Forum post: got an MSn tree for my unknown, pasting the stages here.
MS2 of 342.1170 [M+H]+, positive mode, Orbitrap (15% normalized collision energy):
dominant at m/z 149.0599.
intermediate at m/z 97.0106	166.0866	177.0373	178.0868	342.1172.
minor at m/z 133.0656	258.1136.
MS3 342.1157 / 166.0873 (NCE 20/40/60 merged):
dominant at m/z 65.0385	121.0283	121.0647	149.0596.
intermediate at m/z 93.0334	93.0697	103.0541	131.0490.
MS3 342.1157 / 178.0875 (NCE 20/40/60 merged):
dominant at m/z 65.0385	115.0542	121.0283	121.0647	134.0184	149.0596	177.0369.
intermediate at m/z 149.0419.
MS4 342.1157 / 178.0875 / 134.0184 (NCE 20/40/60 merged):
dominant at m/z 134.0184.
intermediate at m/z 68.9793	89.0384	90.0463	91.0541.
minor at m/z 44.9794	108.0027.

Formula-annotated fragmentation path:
C19H20NO3S+, minus C10H8OS gives C9H12NO2+
C19H20NO3S+, minus C9H8OS gives C10H12NO2+
FORMULA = C19H19NO3S
SMILES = CCOc1ccccc1C(=O)N(Cc1ccoc1)Cc1cccs1
